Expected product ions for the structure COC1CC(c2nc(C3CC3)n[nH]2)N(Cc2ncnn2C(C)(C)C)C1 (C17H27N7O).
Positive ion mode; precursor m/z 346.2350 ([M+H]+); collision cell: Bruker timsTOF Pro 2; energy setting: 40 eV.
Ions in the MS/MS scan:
HIGH (over 30%): 149.0831 [C7H9N4+] 181.1098 [C8H13N4O+] 221.1403 [C11H17N4O+]. MID (5 to 30%): 86.0609 [C4H8NO+] 110.0719 [C5H8N3+] 136.0881 [C7H10N3+] 160.0881 [C9H10N3+] 189.1145 [C10H13N4+]. LOW (up to 5%): 80.0502 [C5H6N+] 112.0766 [C6H10NO+] 162.1037 [C9H12N3+] 190.1072.
